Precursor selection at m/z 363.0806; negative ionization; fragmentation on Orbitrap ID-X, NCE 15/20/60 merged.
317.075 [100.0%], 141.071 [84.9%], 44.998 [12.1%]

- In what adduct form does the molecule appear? [M+HCOO]-
- What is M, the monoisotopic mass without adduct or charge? 318.0827
- State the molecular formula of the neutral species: C19H14N2OS
- Can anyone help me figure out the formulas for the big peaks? 317.075 C19H13N2OS-; 141.071 C11H9-
- Which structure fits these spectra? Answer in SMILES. O=C(Cc1cccc2ccccc12)Nc1ccc2scnc2c1
